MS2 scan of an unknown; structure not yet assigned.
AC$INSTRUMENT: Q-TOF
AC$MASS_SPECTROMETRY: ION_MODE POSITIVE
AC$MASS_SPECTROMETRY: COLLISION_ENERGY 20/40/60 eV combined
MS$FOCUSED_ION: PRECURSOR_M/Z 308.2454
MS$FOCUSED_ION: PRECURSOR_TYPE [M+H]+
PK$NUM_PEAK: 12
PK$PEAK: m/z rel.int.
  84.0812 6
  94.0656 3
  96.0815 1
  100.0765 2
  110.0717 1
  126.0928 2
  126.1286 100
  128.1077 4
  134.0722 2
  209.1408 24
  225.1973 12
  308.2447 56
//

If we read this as [M+H]+, the neutral should be 308.2454 - 1.0073 = 307.2381 Da.
For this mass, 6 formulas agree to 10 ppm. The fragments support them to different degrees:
C13H30FN5O2 -0.7 ppm, 72%
C14H34N3O2P -2.4 ppm, 87%
C16H29N5O +3.0 ppm, 100%
C15H33NO5 +7.3 ppm, 15%
C13H33N5OS -8.0 ppm, 72%
Since C16H29N5O explains more fragment intensity than any rival, it was chosen (+3.0 ppm, RDBE 5).
Which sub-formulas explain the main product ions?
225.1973 C13H25N2O+, loss of C3H5N3
209.1408 C10H17N4O+, loss of C6H13N
128.1077 C7H14NO+, loss of C9H16N4
126.1286 C8H16N+, loss of C8H14N4O
84.0812 C5H10N+, loss of C11H20N4O; tetrahydropyridinium (piperidine type)
Each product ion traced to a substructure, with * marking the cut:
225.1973 *C1CC(OC)CN1CCN1CCC(C)CC1
209.1408 *CCN1CC(OC)CC1c1nc(C)n[nH]1
128.1077 *CCN1CC(OC)CC1*
126.1286 *CCN1CCC(C)CC1
Candidate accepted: COC1CC(c2nc(C)n[nH]2)N(CCN2CCC(C)CC2)C1, C16H29N5O.
